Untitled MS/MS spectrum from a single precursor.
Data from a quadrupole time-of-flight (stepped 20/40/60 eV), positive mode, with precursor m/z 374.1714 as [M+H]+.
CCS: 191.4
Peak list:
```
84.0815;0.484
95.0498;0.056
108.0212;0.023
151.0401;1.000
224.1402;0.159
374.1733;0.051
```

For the [M+H]+ case the neutral comes to 374.1714 - 1.0073 = 373.1641 Da.
Of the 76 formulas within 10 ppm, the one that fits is C19H23N3O5 (+0.9 ppm, RDBE 10).
Product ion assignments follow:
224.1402 C11H18N3O2+, loss of C8H6O3
151.0401 C8H7O3+, loss of C11H17N3O2
95.0498 C6H7O+, loss of C13H17N3O4
84.0815 C5H10N+, loss of C14H14N2O5; tetrahydropyridinium (piperidine type)
Assign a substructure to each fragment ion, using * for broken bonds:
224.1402 *N1CCCCC1c1nnc(C2CCCO2)o1
151.0401 *C(=O)c1ccc(OC)cc1O
95.0498 *c1ccc(*)c(O)c1
84.0815 *C1CCCCN1*
Output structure COc1ccc(C(=O)N2CCCCC2c2nnc(C3CCCO3)o2)c(O)c1, formula C19H23N3O5.
